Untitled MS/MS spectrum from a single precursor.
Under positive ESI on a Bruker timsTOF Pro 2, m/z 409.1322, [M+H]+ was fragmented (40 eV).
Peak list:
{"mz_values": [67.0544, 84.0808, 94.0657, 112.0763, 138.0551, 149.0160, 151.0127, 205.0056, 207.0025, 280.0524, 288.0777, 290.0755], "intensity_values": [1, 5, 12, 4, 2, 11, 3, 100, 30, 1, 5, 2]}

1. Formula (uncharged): C23H21ClN2O3
2. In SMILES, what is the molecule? O=C(Nc1ccccc1)C1CCCN(C(=O)c2ccc(-c3ccccc3Cl)o2)C1
